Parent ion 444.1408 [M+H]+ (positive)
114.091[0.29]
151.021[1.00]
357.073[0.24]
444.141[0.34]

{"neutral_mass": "443.1337", "formula": "C22H25N3O3S2", "neutral_losses": "C4H9NO (morpholine) to 357.073", "rdbe": "12", "smiles": "COc1ccc2sc(N(CCN3CCOCC3)C(=O)c3ccc(SC)cc3)nc2c1", "instrument": "Orbitrap ID-X", "collision_energy": "NCE 20"}
